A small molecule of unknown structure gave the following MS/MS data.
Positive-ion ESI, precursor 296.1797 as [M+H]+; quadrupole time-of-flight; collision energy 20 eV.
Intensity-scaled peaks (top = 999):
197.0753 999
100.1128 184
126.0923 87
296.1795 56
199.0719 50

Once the [M+H]+ adduct is accounted for, M = 296.1797 - 1.0073 = 295.1724 Da.
Accurate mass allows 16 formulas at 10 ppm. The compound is C15H25N3OS (+2.0 ppm, 5 rings plus double bonds).
Fragment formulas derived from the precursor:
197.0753 C9H13N2OS+, loss of C6H13N
126.0923 C7H12NO+, loss of C8H14N2S
100.1128 C6H14N+, loss of C9H12N2OS
Interpreted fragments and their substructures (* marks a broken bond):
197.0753 *C(=O)NCCc1csc(C(C)C)n1
126.0923 *C(=O)N1CCCCC1C
100.1128 *N1CCCCC1C
On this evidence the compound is 2-methyl-N-{2-[2-(propan-2-yl)-1,3-thiazol-4-yl]ethyl}piperidine-1-carboxamide (C15H25N3OS), SMILES C(C)(C)c1nc(CCNC(=O)N2CCCCC2C)cs1.
